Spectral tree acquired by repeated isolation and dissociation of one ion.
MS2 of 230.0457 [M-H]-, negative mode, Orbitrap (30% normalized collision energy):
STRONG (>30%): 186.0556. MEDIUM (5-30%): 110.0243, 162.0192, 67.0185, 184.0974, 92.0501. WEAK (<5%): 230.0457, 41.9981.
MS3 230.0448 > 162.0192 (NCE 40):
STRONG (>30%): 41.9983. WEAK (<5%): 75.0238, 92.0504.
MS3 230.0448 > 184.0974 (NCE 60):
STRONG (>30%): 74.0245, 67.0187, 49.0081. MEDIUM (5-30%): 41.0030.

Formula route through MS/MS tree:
C12H8NO4- -(C4H4O)-> C8H4NO3-
1. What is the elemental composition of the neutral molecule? C12H9NO4
2. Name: 3-(furan-2-amido)benzoic acid
3. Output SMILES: O=C(O)c1cccc(NC(=O)c2ccco2)c1
